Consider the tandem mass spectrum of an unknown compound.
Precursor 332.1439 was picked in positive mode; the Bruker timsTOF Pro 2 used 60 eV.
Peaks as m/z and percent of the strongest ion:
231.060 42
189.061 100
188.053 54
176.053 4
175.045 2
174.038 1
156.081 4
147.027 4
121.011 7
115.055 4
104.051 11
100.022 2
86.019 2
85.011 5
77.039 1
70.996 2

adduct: [M+H]+
precursor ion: C17H22N3O2S+
fragments: 231.060 C12H11N2OS+; 189.061 C11H11NS+; 188.053 C11H10NS+; 176.053 C10H10NS+
formula: C17H21N3O2S
smiles: c1cccc(-c2nc(C)c(CNC(=O)N3CCOC(C)C3)s2)c1
